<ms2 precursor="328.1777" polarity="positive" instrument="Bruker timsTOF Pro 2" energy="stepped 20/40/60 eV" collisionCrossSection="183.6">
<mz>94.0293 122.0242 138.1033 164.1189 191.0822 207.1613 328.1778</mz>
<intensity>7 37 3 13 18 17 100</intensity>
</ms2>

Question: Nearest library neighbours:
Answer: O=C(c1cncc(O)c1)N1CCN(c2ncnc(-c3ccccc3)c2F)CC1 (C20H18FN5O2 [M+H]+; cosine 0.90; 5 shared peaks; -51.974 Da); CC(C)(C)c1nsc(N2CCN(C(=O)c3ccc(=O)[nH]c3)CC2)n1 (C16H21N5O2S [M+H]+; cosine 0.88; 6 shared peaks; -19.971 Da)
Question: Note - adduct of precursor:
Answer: [M+H]+
Question: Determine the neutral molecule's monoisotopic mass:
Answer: 327.1695
Question: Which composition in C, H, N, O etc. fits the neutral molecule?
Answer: C17H21N5O2
Question: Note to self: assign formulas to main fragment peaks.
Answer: 207.1613 C11H19N4+; 191.0822 C10H11N2O2+; 122.0242 C6H4NO2+
Question: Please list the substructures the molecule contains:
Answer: amide, pyridine, piperazine, pyrimidine
Question: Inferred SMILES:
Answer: CC(C)c1nccc(N2CCN(C(=O)c3ccc(=O)[nH]c3)CC2)n1
Question: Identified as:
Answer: 5-{4-[2-(propan-2-yl)pyrimidin-4-yl]piperazine-1-carbonyl}-1,2-dihydropyridin-2-one
